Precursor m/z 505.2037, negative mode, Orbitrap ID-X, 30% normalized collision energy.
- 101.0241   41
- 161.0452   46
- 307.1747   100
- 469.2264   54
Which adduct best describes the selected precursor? [M+Cl]-
Neutral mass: 470.2363
Which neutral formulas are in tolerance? C19H35N8O2PS (+0.4 ppm), C17H35F5N4O3S (-1.5 ppm), C15H29F3N10O4 (+3.8 ppm), C20H38O12 (-4.3 ppm); 83 CHNOPSFCl formulas within 5 ppm
Best-fit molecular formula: C20H38O12
From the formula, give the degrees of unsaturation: 2
Canonical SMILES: CC(C)CCC(O)CCOC1OC(CO)C(O)C(O)C1OC1OC(CO)C(O)C(O)C1O
